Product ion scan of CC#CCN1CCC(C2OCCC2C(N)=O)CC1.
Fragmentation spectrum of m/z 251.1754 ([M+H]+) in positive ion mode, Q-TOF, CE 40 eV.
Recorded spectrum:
79.0544, 32%; 81.0703, 29%; 82.0655, 80%; 84.0813, 32%; 91.0547, 36%; 94.0662, 36%; 95.0729, 27%; 96.0814, 26%; 107.0864, 23%; 108.0814, 36%; 134.0969, 54%; 147.1054, 22%; 148.1125, 27%; 152.1077, 100%; 154.1238, 56%; 162.0921, 23%; 180.1028, 55%; 206.1547, 29%; 234.1487, 27%; 251.1760, 26%
Ion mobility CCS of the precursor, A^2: 158.4
